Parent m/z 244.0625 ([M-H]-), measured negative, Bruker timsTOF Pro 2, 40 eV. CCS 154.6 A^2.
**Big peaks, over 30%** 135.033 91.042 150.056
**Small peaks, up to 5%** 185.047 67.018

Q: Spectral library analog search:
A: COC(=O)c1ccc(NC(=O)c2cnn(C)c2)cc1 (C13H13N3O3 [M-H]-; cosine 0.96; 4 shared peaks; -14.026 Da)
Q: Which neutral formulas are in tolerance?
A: C13H11NO4 (+4.0 ppm), C11H13F2NOS (+4.8 ppm), C7H13F2NO6 (-5.4 ppm), C5H16ClN5O2S (-6.3 ppm); 19 CHNOPSFCl formulas within 10 ppm
Q: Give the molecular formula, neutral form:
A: C13H11NO4
Q: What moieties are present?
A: ester; amide; methoxy; benzene ring; furan
Q: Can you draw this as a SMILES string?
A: COC(=O)c1ccc(NC(=O)c2ccoc2)cc1
Q: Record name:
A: methyl 4-(furan-3-amido)benzoate
